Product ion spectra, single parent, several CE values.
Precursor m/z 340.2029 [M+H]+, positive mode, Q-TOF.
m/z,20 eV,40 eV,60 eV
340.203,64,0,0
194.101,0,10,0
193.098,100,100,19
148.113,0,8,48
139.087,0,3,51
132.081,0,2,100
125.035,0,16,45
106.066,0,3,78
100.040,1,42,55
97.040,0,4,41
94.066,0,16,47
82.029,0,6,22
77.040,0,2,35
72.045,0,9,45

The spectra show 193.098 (C10H13N2O2+) as the strongest signal at low energy, with 132.081 (C9H10N+) taking its place at high energy.
1. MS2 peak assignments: 193.098 C10H13N2O2+; 148.113 C10H14N+; 139.087 C7H11N2O+; 132.081 C9H10N+; 125.035 C5H5N2O2+; 106.066 C7H8N+; 97.040 C4H5N2O+; 94.066 C6H8N+
2. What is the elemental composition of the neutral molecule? C20H25N3O2
3. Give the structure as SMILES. CC1(C)CN(C(=O)CCc2nnc(C3CCCC3)o2)c2ccccc21
4. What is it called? 3-(5-cyclopentyl-1,3,4-oxadiazol-2-yl)-1-(3,3-dimethyl-2,3-dihydro-1H-indol-1-yl)propan-1-one
